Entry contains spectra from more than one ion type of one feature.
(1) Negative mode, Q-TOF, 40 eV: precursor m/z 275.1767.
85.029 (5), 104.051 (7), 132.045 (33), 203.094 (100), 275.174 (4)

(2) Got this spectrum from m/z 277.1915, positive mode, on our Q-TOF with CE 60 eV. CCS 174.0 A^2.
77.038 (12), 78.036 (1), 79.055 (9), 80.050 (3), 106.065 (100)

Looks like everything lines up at 276.1840 from 275.1767 as [M-H]-, 276.1842 from 277.1915 as [M+H]+ neutral.
formula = C16H24N2O2
fragments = from the [M-H]- precursor, 203.094 C12H13NO2-; 132.045 C8H6NO-; 104.051 C7H6N-; 85.029 C4H5O2-
name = N-{4-[(diethylamino)methyl]phenyl}oxolane-3-carboxamide
smiles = C(C)N(CC)Cc1ccc(NC(=O)C2CCOC2)cc1
